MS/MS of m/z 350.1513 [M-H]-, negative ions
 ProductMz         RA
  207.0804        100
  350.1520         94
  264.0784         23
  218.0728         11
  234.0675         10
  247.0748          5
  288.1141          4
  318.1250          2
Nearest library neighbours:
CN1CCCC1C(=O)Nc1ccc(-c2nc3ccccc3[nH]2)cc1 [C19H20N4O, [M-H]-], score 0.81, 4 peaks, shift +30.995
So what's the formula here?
C20H21N3O3
SMILES:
COC(C(=O)Nc1ccc2[nH]c(-c3ccccc3)nc2c1)C1CCOC1
MS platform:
Bruker timsTOF Pro 2
Energy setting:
40 eV
CCS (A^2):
191.4
